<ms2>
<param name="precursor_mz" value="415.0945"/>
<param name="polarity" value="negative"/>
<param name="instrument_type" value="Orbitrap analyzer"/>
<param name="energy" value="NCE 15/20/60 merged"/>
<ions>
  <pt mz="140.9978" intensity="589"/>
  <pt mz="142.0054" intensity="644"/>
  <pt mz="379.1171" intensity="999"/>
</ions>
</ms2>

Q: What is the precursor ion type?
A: [M+Cl]-
Q: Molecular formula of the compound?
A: C17H21ClN4O4
Q: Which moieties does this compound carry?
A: amide, imide, methoxy, tertiary amine, urea, benzene ring, piperidine
Q: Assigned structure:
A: COc1ccc(Cl)cc1NC(=O)CN1CCC2(CC1)NC(=O)N(C)C2=O
